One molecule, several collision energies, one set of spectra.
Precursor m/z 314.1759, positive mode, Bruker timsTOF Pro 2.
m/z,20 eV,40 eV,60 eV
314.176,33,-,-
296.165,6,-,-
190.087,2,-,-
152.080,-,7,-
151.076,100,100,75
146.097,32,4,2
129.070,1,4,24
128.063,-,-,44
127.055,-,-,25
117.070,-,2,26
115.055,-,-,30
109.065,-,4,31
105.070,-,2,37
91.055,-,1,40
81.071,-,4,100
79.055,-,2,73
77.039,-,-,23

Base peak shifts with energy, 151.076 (C9H11O2+) first, then 81.071 (C6H9+) at the top of the ramp.
{"adduct": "[M+H]+", "formula": "C19H23NO3", "name": "{2-[2-methyl-5-(propan-2-yl)furan-3-carbonyl]-1,2,3,4-tetrahydroisoquinolin-1-yl}methanol", "smiles": "Cc1oc(C(C)C)cc1C(=O)N1CCc2ccccc2C1CO"}
